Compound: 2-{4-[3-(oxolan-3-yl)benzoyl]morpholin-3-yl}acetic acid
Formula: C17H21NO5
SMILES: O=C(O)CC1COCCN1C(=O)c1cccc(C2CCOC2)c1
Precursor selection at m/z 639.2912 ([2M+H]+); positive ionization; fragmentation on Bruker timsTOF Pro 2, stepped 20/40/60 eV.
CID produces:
86.060:5 128.071:4 175.076:99 260.129:6 302.140:7 320.149:100
